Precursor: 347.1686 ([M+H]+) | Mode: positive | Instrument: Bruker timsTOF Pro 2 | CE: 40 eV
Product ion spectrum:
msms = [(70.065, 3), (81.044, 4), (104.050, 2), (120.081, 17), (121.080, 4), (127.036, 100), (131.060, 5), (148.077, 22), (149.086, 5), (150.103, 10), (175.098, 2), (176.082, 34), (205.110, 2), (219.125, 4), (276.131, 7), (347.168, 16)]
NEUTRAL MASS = 346.1605
FORMULA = C18H20F2N4O
FRAGMENTS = 176.082 C9H10N3O+, 150.103 C8H12N3+, 127.036 C7H5F2+
SMILES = CCN(Cc1ccc(F)c(F)c1)C(=O)c1ccc(N2CCCC2)nn1
